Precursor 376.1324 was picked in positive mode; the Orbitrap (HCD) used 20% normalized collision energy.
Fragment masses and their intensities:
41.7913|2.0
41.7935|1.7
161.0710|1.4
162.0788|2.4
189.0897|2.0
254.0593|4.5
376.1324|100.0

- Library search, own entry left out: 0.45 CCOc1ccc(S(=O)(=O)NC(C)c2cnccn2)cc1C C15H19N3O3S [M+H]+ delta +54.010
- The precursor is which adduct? [M+H]+
- Which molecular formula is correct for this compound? C18H21N3O4S
- What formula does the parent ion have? C18H22N3O4S+
- Can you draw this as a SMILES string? COc1ccc(S(=O)(=O)NCCc2nc(-c3ccco3)cn2C)c(C)c1
